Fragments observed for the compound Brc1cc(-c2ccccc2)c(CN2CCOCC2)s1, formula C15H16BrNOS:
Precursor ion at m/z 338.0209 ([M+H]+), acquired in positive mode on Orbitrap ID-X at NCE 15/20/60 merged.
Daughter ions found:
171.0263 44 C11H7S+
172.0340 81 C11H8S+
250.9524 100 C11H8BrS+
338.0206 3 C15H17BrNOS+
